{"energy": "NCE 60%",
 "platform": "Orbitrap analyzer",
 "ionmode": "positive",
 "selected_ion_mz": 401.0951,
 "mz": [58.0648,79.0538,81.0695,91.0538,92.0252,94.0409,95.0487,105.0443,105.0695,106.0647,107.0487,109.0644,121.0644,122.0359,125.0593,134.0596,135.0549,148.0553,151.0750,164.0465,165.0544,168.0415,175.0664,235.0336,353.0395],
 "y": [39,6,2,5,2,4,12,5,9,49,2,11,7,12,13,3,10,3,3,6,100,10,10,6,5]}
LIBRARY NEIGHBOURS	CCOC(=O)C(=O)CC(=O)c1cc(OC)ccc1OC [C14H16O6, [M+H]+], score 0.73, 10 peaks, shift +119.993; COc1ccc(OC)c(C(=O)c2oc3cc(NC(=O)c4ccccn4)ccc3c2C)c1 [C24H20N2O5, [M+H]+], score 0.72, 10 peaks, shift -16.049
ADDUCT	[M+H]+
FORMULA	C20H17FN2O4S
PRECURSOR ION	C20H18FN2O4S+
FRAGMENTS	165.0544 C9H9O3+; 125.0593 C7H9O2+; 122.0359 C7H6O2+; 121.0644 C8H9O+; 109.0644 C7H9O+; 105.0695 C8H9+; 95.0487 C6H7O+; 79.0538 C6H7+
SMILES	COc1ccc(OC)c(C(=O)CSc2nccn(-c3cccc(F)c3)c2=O)c1
